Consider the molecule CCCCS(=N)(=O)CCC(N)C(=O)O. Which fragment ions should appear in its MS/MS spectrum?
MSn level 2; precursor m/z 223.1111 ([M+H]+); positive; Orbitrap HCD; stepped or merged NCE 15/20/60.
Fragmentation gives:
223.111 = 25 | 122.063 = 40 | 102.055 = 100 | 84.044 = 5 | 74.060 = 18 | 74.023 = 17 | 56.049 = 77 | 44.049 = 4.
